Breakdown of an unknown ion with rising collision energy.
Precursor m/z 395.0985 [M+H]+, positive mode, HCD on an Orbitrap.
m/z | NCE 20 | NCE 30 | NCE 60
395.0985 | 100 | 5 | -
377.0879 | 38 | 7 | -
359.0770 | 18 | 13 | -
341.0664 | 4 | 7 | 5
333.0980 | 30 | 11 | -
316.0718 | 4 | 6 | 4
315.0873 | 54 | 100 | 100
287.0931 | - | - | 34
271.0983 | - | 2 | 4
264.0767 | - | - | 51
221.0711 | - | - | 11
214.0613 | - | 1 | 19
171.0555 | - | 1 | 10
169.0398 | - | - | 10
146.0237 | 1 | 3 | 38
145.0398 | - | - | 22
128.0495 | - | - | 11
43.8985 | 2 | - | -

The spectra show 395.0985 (C19H15N4O6+) as the strongest signal at low energy, with 315.0873 (C18H11N4O2+) taking its place at high energy.
Question: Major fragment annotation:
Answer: 377.0879 C19H13N4O5+, 359.0770 C19H11N4O4+, 333.0980 C18H13N4O3+, 315.0873 C18H11N4O2+, 287.0931 C17H11N4O+, 214.0613 C11H8N3O2+
Question: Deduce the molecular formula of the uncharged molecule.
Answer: C19H14N4O6
Question: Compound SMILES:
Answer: O=C(O)c1cc(Nc2ccccc2C(=O)O)nc(Nc2ccccc2C(=O)O)n1
